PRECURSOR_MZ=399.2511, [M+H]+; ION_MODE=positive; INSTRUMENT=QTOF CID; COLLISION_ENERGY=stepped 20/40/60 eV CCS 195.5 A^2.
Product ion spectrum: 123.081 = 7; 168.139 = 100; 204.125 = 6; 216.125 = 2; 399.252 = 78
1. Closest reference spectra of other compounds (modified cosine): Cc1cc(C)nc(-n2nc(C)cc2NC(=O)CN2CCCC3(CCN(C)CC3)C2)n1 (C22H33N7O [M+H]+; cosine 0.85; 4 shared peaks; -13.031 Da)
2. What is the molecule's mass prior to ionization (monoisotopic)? 398.2430
3. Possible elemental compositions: C18H31FN6O3 (-0.9 ppm), C12H32FN10O2P (+1.7 ppm), C21H30N6O2 (+2.0 ppm), C19H29F3N6 (+8.1 ppm), C13H31FN8O5 (+9.2 ppm); 54 CHNOPSFCl formulas within 10 ppm
4. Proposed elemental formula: C21H30N6O2
5. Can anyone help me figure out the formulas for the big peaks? 204.125 C10H14N5+; 168.139 C10H18NO+; 123.081 C8H11O+
6. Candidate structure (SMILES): Cc1cc(C)nc(-n2nc(C)cc2NC(=O)CN2CCCC3(CCOCC3)C2)n1
7. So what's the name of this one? N-[1-(4,6-dimethylpyrimidin-2-yl)-3-methyl-1H-pyrazol-5-yl]-2-{9-oxa-2-azaspiro[5.5]undecan-2-yl}acetamide
